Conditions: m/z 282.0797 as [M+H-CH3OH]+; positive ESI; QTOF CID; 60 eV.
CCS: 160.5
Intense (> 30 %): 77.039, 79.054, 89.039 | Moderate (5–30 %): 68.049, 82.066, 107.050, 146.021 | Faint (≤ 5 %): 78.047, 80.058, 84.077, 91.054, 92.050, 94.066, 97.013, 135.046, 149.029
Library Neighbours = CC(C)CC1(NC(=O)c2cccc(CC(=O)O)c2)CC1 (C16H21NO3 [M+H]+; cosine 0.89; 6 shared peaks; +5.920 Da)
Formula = C14H19NO5S
Fragments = 89.039 C7H5+; 82.066 C5H8N+; 79.054 C6H7+; 77.039 C6H5+; 68.049 C4H6N+
Rdbe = 6
Smiles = COC1CCN(S(=O)(=O)c2ccc(CC(=O)O)cc2)CC1
Name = 2-{4-[(4-methoxypiperidin-1-yl)sulfonyl]phenyl}acetic acid
